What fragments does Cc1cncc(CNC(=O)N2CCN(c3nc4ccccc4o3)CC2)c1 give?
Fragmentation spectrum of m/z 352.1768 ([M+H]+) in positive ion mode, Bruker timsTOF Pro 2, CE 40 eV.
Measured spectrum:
106.066:0.135 (C7H8N+), 120.045:0.023 (C7H6NO+), 134.061:0.059 (C8H8NO+), 135.057:0.064 (C7H7N2O+), 149.072:0.523 (C8H9N2O+), 160.064:0.021, 161.072:0.494 (C9H9N2O+), 187.088:0.085 (C11H11N2O+), 188.083:0.103 (C10H10N3O+), 202.099:0.029 (C11H12N3O+), 204.114:1.000 (C11H14N3O+), 230.093:0.669 (C12H12N3O2+)
